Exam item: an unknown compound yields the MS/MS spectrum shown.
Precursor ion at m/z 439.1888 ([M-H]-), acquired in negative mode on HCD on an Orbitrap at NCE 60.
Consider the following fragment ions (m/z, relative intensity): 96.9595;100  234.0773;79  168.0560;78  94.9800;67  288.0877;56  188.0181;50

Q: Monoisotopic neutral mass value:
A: 440.1961
Q: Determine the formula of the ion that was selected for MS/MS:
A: C25H23N6O2-
Q: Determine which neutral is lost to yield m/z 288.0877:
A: C9H13NO
Q: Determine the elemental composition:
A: C25H24N6O2
Q: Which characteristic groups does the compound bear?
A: amide; benzene ring; pyrazole
Q: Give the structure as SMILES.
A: CCOc1cccc(CNC(=O)CCc2nnc3c4cc(-c5ccccc5)nn4ccn23)c1
